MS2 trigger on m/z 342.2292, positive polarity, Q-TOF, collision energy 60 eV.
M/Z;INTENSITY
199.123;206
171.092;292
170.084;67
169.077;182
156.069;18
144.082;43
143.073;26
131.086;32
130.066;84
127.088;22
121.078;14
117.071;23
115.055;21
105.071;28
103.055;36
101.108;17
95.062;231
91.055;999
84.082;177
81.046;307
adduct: [M+H]+
neutral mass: 341.2216
candidate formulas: C19H27N5O (+1.1 ppm), C15H32FNO6 (+1.6 ppm), C13H32ClN5O3 (+7.5 ppm); 19 CHNOPSFCl formulas within 10 ppm
formula: C19H27N5O
fragments: 199.123 C13H15N2+; 103.055 C8H7+; 95.062 C5H7N2+; 91.055 C7H7+; 84.082 C5H10N+; 81.046 C4H5N2+
diagnostic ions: 91.055 = benzyl/tropylium
groups: secondary amine; urea; benzene ring; pyrrolidine; imidazole
smiles: O=C(NCc1nccn1CCCc1ccccc1)NCC1CCCN1
